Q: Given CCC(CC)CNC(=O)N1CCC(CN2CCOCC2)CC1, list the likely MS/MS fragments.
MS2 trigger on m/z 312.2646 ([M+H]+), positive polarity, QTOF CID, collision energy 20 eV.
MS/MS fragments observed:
mz,intensity,formula
98.097,100,C6H12N+
312.263,59,C17H34N3O2+
211.145,39,C11H19N2O2+
225.195,25,C13H25N2O+
185.164,9,C10H21N2O+
226.194,3,
100.074,2,C5H10NO+
